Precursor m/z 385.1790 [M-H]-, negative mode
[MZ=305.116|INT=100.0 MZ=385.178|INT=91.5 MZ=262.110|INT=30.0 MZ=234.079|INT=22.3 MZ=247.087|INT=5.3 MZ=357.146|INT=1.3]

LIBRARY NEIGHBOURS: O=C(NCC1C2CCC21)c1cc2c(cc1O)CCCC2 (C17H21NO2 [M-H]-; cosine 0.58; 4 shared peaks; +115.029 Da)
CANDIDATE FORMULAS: C15H28F2N2O7 (-0.5 ppm), C22H22N6O (+2.0 ppm), C11H30N8O3S2 (-5.1 ppm), C13H30N4O7S (+7.1 ppm), C11H28ClFN10S (-7.5 ppm); 81 CHNOPSFCl formulas within 10 ppm
FORMULA: C22H22N6O
FRAGMENTS: 305.116 C16H13N6O-; 262.110 C15H12N5-; 234.079 C13H8N5-
SMILES: O=C(C#CC1CCC1)NCCC1CN(c2ncnc3[nH]ncc23)c2ccccc21
INSTRUMENT: Bruker timsTOF Pro 2
COLLISION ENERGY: 20/40/60 eV combined
CCS: 192.5
